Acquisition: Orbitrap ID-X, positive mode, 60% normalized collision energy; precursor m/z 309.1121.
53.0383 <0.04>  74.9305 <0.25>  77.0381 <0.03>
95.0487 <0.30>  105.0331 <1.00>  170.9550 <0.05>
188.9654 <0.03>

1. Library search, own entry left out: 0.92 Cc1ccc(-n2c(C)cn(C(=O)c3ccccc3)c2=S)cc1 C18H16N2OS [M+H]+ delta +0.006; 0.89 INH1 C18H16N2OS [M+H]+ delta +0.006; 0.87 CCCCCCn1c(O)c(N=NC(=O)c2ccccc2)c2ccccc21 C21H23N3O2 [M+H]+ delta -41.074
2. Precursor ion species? [M+H]+
3. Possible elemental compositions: C19H16O4 (-0.1 ppm), C7H16F4N6OS (+1.9 ppm), C14H17ClN4O2 (+2.7 ppm); 29 CHNOPSFCl formulas within 5 ppm
4. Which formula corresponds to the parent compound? C19H16O4
5. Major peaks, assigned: 105.0331 C7H5O+, 95.0487 C6H7O+, 77.0381 C6H5+
6. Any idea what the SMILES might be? C(=O)(Oc1cc2oc(=O)cc(C)c2cc1CC)c1ccccc1
